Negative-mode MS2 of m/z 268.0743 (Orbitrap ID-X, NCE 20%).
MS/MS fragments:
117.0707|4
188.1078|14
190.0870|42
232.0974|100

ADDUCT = [M+Cl]-
NEUTRAL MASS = 233.1052
PRECURSOR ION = C13H15ClNO3-
NEUTRAL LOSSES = ClH (hydrogen chloride) to 232.0974
FORMULA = C13H15NO3
GROUPS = carboxylic acid; amide; benzene ring
SMILES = CC(=O)N1CCc2ccccc2C1CC(=O)O
